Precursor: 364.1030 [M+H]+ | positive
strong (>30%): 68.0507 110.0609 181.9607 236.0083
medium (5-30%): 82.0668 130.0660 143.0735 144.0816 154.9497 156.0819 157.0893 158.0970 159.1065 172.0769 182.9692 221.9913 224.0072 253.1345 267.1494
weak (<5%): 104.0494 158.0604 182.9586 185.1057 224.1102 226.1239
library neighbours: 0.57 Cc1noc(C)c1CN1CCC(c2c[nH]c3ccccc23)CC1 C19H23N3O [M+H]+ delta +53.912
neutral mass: 363.0946
formula: C17H22BrN3O
precursor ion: C17H23BrN3O+
fragments: 236.0083 C11H11BrN+, 221.9913 C10H9BrN+, 182.9692 C7H6BrN+, 181.9607 C7H5BrN+, 154.9497 C6H4Br+, 130.0660 C9H8N+, 110.0609 C6H8NO+, 68.0507 C4H6N+
smiles: Cc1noc(C)c1CNCC1CCN(c2ccc(Br)cc2)C1
name: {[1-(4-bromophenyl)pyrrolidin-3-yl]methyl}[(3,5-dimethyl-1,2-oxazol-4-yl)methyl]amine
instrument: Bruker timsTOF Pro 2
collision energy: 60 eV
ccs: 176.6
